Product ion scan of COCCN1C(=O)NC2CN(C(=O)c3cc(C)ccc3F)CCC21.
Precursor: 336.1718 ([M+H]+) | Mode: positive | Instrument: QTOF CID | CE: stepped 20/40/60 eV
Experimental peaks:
ProductMz: 137.041 336.172 304.147 109.046 83.030 218.098
RelativeIntensity: 100 61 55 26 5 2
ann: [C8H6FO+] [C17H23FN3O3+] [C16H19FN3O2+] [C7H6F+] - [C13H13FNO+]
